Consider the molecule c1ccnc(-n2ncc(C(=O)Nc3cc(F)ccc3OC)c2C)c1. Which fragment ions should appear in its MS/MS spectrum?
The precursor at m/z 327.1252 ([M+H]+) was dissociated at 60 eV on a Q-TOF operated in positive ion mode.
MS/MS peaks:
abundant (>30%): 78.034 [C5H4N+]; 186.067
less abundant (5-30%): 145.041; 131.062; 105.045
low abundance (<5%): 117.058; 158.072; 153.023; 119.061; 97.033 [C5H4FN+]; 130.066; 117.046
